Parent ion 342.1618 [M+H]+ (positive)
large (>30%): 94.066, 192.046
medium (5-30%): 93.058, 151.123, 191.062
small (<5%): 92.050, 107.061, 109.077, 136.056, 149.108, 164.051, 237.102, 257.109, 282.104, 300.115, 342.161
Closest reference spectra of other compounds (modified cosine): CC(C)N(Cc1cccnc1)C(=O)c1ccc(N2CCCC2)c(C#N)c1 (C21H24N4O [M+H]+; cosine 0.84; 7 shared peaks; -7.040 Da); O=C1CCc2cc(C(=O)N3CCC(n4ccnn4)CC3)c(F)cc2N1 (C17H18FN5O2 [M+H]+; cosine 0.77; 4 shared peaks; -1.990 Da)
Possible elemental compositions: C19H20FN3O2 (+1.7 ppm), C14H21ClFN7 (+4.2 ppm), C19H23N3OS (-4.9 ppm); 44 CHNOPSFCl formulas within 10 ppm
Top-ranked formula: C19H20FN3O2
What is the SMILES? N(Cc1cccnc1)(C(=O)c1cc2c(cc1F)NC(=O)CC2)C(C)C
Annotated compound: 7-fluoro-2-oxo-N-(propan-2-yl)-N-[(pyridin-3-yl)methyl]-1,2,3,4-tetrahydroquinoline-6-carboxamide
Which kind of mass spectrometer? Bruker timsTOF Pro 2
Which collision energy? 40 eV
Collision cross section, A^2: 189.2
